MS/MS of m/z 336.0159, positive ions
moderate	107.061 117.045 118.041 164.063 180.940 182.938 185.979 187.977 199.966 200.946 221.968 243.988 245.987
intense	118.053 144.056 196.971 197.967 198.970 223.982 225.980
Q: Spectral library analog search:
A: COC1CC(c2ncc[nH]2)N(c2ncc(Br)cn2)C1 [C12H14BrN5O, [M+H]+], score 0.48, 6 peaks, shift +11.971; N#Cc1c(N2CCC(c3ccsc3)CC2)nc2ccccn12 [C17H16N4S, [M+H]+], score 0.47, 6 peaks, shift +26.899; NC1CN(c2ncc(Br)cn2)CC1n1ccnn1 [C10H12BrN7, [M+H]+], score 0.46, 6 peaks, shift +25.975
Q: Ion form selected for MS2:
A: [M+H]+
Q: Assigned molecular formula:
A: C11H12BrF2N3O2
Q: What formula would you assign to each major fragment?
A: 243.988 C8H8BrFN3+, 223.982 C8H7BrN3+, 200.946 C6H3BrFN2+, 196.971 C7H6BrN2+, 180.940 C6H2BrN2+
Q: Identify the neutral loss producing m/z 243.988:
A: C3H5FO2
Q: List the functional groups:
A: amide, pyridine, morpholine, aryl bromide
Q: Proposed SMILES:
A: O=C(Nc1cnc(N2CCOCC2)c(Br)c1)C(F)F
Q: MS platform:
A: Bruker timsTOF Pro 2
Q: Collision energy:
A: 60 eV
Q: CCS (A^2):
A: 163.8
